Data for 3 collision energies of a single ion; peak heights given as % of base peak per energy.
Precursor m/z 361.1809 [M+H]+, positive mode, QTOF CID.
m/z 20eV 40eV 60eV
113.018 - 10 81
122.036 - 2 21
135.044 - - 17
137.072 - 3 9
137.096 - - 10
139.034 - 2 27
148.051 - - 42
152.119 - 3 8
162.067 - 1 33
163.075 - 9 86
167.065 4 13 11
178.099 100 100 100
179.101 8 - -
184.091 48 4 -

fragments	184.091 C8H14N3S+; 178.099 C9H12N3O+; 167.065 C8H11N2S+; 162.067 C8H8N3O+; 148.051 C7H6N3O+; 139.034 C6H7N2S+; 122.036 C5H4N3O+; 113.018 C4H5N2S+
formula	C17H24N6OS
smiles	CC(C)(C)c1ncc(NC(=O)NC2CCN(c3nccs3)CC2)cn1
